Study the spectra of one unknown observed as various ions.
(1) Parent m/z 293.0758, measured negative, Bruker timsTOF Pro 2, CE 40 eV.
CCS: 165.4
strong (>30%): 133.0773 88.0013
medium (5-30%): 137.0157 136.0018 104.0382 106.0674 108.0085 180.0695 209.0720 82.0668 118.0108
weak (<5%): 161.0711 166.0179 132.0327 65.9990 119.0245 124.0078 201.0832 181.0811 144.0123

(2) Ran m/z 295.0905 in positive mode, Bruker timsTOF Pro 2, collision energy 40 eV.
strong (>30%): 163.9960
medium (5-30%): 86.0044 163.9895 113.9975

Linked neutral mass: 294.0831 from 293.0758 as [M-H]-; 294.0832 from 295.0905 as [M+H]+
Q: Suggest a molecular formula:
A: C11H13F3N2O4
Q: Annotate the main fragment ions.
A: from the [M+H]+ precursor, 163.9960 C5HF3NO2+
Q: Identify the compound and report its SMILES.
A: CCCCC(NC(=O)c1ncoc1C(F)(F)F)C(=O)O
Q: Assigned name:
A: 2-{[5-(trifluoromethyl)-1,3-oxazol-4-yl]formamido}hexanoic acid
